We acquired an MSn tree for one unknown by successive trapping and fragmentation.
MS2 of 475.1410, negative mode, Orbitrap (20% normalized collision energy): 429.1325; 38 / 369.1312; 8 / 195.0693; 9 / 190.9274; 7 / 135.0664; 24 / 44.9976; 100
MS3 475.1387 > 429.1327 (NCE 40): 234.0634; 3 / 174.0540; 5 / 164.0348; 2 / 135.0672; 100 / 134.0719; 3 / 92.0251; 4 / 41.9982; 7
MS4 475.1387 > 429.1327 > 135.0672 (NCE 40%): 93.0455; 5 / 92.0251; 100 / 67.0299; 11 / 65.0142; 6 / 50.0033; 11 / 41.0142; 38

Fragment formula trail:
C20H23N6O6S- -(CH2O2)-> C19H21N6O4S- -(C13H14N2O4S)-> C6H7N4-
adduct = [M+HCOO]-
formula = C19H22N6O4S
smiles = COc1ccc(NC(=O)Cn2nc3nc(N4CCSCC4)ccn3c2=O)cc1OC
name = N-(3,4-DIMETHOXYPHENYL)-2-[3-OXO-7-(THIOMORPHOLIN-4-YL)-2H,3H-[1,2,4]TRIAZOLO[4,3-A]PYRIMIDIN-2-YL]ACETAMIDE
